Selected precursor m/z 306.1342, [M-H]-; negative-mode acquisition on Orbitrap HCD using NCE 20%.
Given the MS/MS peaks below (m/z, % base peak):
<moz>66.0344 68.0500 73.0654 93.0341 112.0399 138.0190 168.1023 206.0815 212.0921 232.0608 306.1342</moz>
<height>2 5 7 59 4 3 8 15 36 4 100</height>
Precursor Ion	C16H20NO5-
Fragments	212.0921 C10H14NO4-; 206.0815 C11H12NO3-; 168.1023 C9H14NO2-; 93.0341 C6H5O-; 73.0654 C4H9O-
Formula	C16H21NO5
Smiles	CC(C)(C)OC(=O)N1CC(Oc2ccccc2)CC1C(=O)O
